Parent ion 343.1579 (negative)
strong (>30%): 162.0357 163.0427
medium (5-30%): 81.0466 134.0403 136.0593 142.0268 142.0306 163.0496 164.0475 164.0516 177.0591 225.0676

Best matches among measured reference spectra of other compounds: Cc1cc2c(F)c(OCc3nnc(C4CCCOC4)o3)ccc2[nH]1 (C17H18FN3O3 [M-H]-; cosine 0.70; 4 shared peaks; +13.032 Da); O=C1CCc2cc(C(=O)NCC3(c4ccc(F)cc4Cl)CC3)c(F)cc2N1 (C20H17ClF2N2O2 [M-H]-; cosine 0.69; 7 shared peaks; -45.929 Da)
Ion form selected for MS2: [M-H]-
Neutral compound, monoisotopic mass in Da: 344.1649
What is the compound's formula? C18H21FN4O2
2D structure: C(C)(CNC(=O)c1cc2c(cc1F)NC(=O)CC2)Cn1ccnc1C
MS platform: Bruker timsTOF Pro 2
Which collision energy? 60 eV
Collision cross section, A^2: 192.3
